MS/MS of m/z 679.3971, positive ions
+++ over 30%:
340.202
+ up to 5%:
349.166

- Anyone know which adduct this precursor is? [2M+H]+
- Computed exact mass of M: 339.1947
- MolecularFormula: C20H25N3O2
- Assigned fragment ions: 340.202 C20H26N3O2+
- Instrument: Bruker timsTOF Pro 2
- CE: 20 eV
- Collision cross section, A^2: 268.4
